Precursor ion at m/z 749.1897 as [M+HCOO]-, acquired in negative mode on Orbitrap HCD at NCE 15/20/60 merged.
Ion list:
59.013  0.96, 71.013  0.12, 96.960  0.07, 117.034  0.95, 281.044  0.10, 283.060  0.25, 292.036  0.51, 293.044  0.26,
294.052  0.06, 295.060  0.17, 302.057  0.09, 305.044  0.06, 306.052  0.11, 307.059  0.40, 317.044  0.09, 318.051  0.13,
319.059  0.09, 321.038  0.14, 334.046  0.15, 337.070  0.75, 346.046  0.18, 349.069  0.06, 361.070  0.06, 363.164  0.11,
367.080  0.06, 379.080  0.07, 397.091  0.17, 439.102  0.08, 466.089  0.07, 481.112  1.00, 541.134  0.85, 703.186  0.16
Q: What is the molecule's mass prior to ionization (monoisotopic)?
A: 704.1952
Q: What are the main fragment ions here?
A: 481.112 C25H21O10-; 117.034 C8H5O-; 59.013 C2H3O2-
Q: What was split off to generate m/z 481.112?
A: C9H16O9
Q: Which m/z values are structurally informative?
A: 59.013 = acetate or sugar cross-ring ion
Q: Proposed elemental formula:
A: C33H36O17
Q: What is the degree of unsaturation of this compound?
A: 16
Q: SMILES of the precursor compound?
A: COc1c(C2OCC(OC(C)=O)C(OC(C)=O)C2OC(C)=O)c(O)cc2oc(-c3ccc(OC4OC(CO)C(O)C(O)C4O)cc3)cc(=O)c12
